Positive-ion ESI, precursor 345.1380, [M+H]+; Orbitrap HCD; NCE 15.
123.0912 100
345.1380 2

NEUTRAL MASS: 344.1307
FORMULA: C17H20N4O2S
SMILES: Cc1nn(C)c(C)c1CN(C)S(=O)(=O)c1cccc2cccnc12
